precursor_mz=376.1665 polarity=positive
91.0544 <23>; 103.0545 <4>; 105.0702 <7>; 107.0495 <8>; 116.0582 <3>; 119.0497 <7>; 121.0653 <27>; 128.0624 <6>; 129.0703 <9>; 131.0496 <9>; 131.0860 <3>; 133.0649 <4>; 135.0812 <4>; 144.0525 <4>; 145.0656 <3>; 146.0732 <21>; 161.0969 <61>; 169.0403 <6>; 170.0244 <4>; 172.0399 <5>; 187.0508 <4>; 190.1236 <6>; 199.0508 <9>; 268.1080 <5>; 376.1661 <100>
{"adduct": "[M+H]+", "neutral_mass": "375.1583", "candidate_formulas": "C15H27ClN5O2P (+0.4 ppm), C22H21N3O3 (+2.5 ppm), C22H24ClF2N (+7.2 ppm), C16H26ClN3O5 (+8.3 ppm); 83 CHNOPSFCl formulas within 10 ppm", "formula": "C22H21N3O3", "fragments": "199.0508 C11H7N2O2+; 161.0969 C11H13O+; 131.0496 C9H7O+; 129.0703 C10H9+; 121.0653 C8H9O+; 107.0495 C7H7O+; 105.0702 C8H9+; 91.0544 C7H7+", "rdbe": "14", "groups": "methoxy, tertiary amine, benzene ring, pyrrolidine, furan, pyrimidine", "smiles": "COc1ccc(C2CCCN2Cc2nc3c(oc4ccccc43)c(=O)[nH]2)cc1", "instrument": "Bruker timsTOF Pro 2", "collision_energy": "stepped 20/40/60 eV", "ccs": "187.8"}
